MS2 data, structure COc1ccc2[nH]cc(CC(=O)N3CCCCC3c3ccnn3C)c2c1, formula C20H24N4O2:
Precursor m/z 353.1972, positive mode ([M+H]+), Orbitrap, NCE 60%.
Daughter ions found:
56.0492 = 3 <C3H6N+>, 67.0539 = 3 <C5H7+>, 70.0649 = 3 <C4H8N+>, 83.0601 = 10 <C4H7N2+>, 84.0805 = 49 <C5H10N+>, 95.0601 = 9 <C5H7N2+>, 117.0571 = 3 <C8H7N+>, 145.0521 = 16 <C9H7NO+>, 149.1073 = 13 <C9H13N2+>, 160.0756 = 100 <C10H10NO+>
